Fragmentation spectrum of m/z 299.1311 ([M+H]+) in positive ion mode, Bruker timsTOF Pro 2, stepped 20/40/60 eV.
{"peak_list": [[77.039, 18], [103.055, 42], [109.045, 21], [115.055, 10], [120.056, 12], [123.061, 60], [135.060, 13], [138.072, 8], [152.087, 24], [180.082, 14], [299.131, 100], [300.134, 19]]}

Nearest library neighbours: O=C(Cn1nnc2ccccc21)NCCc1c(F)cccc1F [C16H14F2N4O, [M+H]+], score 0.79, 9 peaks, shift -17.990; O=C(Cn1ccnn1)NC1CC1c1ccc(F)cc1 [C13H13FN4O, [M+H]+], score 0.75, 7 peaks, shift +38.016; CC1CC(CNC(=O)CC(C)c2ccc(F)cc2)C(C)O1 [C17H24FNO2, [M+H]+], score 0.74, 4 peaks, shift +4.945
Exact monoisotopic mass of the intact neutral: 298.1230
Neutral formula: C16H15FN4O
Index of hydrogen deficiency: 11
Any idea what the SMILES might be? c1(F)cccc(CCNC(=O)Cn2nnc3ccccc32)c1
What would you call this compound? 2-(1H-1,2,3-benzotriazol-1-yl)-N-[2-(3-fluorophenyl)ethyl]acetamide
